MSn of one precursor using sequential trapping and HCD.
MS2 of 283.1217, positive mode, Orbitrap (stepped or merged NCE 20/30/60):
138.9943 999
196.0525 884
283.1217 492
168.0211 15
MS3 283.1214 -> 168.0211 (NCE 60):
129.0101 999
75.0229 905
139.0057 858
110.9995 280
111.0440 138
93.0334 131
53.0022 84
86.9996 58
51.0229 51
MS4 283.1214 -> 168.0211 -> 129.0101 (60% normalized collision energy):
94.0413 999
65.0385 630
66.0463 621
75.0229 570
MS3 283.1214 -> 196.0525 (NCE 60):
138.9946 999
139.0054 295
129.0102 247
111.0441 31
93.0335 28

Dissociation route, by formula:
C14H20ClN2O2+ -(C6H13NO)-> C8H7ClNO+ -(C2HN)-> C6H6ClO+
C14H20ClN2O2+ -(C4H9NO)-> C10H11ClNO+
Q: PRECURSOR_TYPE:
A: [M+H]+
Q: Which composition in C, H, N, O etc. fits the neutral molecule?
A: C14H19ClN2O2
Q: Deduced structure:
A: O=C(NCCCN1CCOCC1)c1ccc(Cl)cc1
Q: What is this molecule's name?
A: Eprobemide
